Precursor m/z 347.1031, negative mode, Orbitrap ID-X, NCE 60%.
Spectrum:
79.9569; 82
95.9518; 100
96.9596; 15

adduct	[M-H]-
formula	C12H20N4O6S
class	Organic acids and derivatives > Carboxylic acids and derivatives
smiles	C1CC2CN(C(=O)N2OS(=O)(=O)O)C1C(=O)NC1CCNCC1
name	Relebactam
